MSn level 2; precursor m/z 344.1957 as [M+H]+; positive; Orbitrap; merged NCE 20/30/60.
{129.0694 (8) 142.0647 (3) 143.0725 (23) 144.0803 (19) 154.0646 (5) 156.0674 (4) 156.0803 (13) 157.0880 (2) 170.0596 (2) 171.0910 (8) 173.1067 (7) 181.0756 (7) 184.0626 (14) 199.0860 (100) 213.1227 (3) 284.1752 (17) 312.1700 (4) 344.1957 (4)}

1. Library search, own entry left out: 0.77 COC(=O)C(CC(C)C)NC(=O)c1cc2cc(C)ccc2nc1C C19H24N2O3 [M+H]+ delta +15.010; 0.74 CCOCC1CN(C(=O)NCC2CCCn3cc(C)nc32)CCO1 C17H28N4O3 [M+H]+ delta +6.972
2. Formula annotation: C19H25N3O3
3. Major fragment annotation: 199.0860 C12H11N2O+; 144.0803 C10H10N+; 143.0725 C10H9N+
4. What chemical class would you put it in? Carboxylic acids and derivatives
5. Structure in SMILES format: COC(=O)C(CC(C)C)NC(=O)N1CCc2c([nH]c3ccccc23)C1
